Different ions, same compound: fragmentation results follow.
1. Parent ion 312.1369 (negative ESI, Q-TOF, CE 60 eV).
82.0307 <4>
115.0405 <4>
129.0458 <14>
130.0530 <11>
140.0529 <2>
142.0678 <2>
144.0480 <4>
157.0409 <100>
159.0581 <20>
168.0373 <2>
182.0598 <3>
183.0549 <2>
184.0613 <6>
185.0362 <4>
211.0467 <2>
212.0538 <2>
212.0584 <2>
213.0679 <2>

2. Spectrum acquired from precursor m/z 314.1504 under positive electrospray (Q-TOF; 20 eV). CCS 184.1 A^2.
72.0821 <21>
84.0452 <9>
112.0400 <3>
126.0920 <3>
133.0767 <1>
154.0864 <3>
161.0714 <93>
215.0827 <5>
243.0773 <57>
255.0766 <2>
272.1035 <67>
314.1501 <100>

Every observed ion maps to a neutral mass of 313.1442 from 312.1369 as [M-H]-, 313.1431 from 314.1504 as [M+H]+.
Formula: C17H19N3O3
Top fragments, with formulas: from the [M-H]- precursor, 159.0581 C9H7N2O-; 157.0409 C9H5N2O-; 144.0480 C9H6NO-; 129.0458 C8H5N2-; 82.0307 C4H4NO-
Enter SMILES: CC(C)N1CC(C(=O)Nc2ccc(-c3cnco3)cc2)CC1=O
Structure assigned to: N-[4-(1,3-oxazol-5-yl)phenyl]-5-oxo-1-(propan-2-yl)pyrrolidine-3-carboxamide
